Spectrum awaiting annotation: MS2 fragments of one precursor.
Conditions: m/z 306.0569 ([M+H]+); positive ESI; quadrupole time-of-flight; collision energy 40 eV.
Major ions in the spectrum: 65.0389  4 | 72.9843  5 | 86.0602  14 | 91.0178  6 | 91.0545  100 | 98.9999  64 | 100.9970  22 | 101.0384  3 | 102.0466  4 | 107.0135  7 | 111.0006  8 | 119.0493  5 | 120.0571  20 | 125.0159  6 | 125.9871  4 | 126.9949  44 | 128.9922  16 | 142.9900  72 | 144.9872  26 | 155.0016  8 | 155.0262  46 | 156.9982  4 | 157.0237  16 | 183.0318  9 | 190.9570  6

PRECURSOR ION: C12H17ClNO4S+
FORMULA: C12H16ClNO4S
RDBE: 5
SMILES: CCOc1cc(S(=O)(=O)N2CCOCC2)ccc1Cl
